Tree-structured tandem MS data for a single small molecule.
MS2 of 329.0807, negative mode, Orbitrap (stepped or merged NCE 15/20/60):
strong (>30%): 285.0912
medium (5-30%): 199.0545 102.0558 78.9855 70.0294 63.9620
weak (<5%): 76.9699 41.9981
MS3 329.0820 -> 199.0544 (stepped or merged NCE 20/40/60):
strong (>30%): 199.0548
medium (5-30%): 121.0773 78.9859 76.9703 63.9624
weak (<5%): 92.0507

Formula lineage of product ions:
C13H17N2O6S- -(C5H6O4)-> C8H11N2O2S-
Adduct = [M-H]-
Formula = C13H18N2O6S
Smiles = COC(C)(C(=O)O)C(=O)NCc1ccccc1NS(C)(=O)=O
